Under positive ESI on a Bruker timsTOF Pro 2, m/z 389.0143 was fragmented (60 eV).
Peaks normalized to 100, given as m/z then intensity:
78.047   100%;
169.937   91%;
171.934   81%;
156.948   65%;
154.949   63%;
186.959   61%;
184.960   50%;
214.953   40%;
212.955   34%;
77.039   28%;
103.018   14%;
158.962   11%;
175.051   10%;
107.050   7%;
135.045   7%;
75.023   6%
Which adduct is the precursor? [M+H]+
Which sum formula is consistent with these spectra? C17H13BrN2O4
Which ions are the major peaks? 212.955 C8H6BrO2+; 184.960 C7H6BrO+; 175.051 C9H7N2O2+; 169.937 C6H3BrO+; 154.949 C6H4Br+; 103.018 C7H3O+; 78.047 C6H6+; 77.039 C6H5+
What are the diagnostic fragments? 135.045 = methylenedioxybenzyl or methoxybenzoyl; 77.039 = phenyl
In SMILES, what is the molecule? COc1ccc(Br)c(C(=O)Nc2ccc3c(c2)C(=O)N(C)C3=O)c1
